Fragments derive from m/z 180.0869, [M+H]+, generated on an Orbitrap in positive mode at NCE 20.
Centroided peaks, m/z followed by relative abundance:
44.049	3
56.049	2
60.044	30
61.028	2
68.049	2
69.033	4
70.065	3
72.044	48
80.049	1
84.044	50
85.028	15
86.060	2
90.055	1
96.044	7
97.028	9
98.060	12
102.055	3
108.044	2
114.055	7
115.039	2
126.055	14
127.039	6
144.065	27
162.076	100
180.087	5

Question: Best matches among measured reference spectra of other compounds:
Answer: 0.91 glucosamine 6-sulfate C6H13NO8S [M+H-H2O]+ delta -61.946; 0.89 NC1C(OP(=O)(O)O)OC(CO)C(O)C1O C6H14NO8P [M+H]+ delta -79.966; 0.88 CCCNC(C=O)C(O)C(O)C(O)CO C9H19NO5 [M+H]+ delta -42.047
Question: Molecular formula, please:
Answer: C6H13NO5
Question: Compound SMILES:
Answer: OC(C(O)CO)C(O)C(N)C=O
Question: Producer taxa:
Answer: Escherichia coli
